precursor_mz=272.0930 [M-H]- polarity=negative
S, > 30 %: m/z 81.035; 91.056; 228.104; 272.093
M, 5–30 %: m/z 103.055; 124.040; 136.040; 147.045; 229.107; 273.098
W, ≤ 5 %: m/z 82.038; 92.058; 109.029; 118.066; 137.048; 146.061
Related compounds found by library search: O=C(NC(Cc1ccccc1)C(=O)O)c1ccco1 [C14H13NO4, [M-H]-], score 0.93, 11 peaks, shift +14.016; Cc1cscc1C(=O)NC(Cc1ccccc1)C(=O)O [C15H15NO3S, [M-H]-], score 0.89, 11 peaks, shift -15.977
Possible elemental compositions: C15H15NO4 (+0.6 ppm), C13H17F2NOS (+1.4 ppm), C8H12FN7O3 (+6.3 ppm), C13H14F3NO2 (+9.6 ppm); 25 CHNOPSFCl formulas within 10 ppm
Assigned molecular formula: C15H15NO4
Annotated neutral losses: CO2 (carbon dioxide) to 228.104
RDBE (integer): 9
Deduced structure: c1cc(C(=O)NC(Cc2ccccc2)C(=O)O)oc1C
Instrument: Bruker timsTOF Pro 2
CE: stepped 20/40/60 eV
CCS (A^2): 167.1
